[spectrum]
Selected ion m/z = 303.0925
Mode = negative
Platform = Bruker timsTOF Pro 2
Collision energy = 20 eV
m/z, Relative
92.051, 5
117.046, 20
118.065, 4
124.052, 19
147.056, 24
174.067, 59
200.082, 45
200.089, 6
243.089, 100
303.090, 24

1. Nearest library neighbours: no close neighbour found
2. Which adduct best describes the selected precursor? [M-H]-
3. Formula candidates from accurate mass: C14H16N4O2S (+1.2 ppm), C13H21ClN2O2S (-4.8 ppm), C11H14F2N4O4 (+4.8 ppm), C7H16F3N6O2P (-8.8 ppm), C8H16ClF3N6O (-9.4 ppm); 50 CHNOPSFCl formulas within 10 ppm
4. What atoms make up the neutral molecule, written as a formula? C14H16N4O2S
5. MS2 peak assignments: 243.089 C12H11N4O2-, 200.082 C11H10N3O-, 174.067 C9H8N3O-
6. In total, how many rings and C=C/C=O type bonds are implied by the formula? 9
7. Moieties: amide, lactam, thioether, benzene ring
8. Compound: 1-phenyl-3-(thiomorpholine-4-carbonyl)-1,4,5,6-tetrahydro-1,2,4-triazin-6-one
9. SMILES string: O=C(C1=NN(c2ccccc2)C(=O)CN1)N1CCSCC1
